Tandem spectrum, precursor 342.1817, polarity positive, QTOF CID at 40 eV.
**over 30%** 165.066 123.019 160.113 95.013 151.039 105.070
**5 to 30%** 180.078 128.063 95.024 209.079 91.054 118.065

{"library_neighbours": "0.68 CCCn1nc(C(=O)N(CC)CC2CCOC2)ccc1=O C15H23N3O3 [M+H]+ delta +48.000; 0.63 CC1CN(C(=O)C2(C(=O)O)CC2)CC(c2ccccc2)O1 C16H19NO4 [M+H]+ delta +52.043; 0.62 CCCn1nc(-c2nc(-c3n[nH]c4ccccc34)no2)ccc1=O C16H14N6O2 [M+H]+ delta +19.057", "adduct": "[M+H]+", "formula": "C19H23N3O3", "fragments": "180.078 C8H10N3O2+; 165.066 C8H9N2O2+; 160.113 C11H14N+; 128.063 C10H8+; 123.019 C5H3N2O2+; 105.070 C8H9+; 95.024 C4H3N2O+; 95.013 C5H3O2+", "smiles": "C1C(C)OC(c2ccccc2)CN1C(=O)c1ccc(=O)n(CCC)n1"}
